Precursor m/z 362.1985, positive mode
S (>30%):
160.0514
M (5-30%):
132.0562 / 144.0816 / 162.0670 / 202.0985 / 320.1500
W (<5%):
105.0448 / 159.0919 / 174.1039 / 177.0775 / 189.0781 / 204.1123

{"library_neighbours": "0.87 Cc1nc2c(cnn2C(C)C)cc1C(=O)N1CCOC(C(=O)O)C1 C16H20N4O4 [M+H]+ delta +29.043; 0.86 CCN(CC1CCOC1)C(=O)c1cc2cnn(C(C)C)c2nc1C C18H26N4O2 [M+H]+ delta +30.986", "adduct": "[M+H]+", "neutral_mass": "361.1903", "formula": "C21H23N5O", "fragments": "202.0985 C11H12N3O+; 160.0514 C8H6N3O+; 144.0816 C10H10N+", "groups": "amide, benzene ring, pyridine, indole, pyrazole", "smiles": "Cc1nc2c(cnn2C(C)C)cc1C(=O)NCCc1c[nH]c2ccccc12", "instrument": "Bruker timsTOF Pro 2", "collision_energy": "40 eV", "ccs": "187.0"}
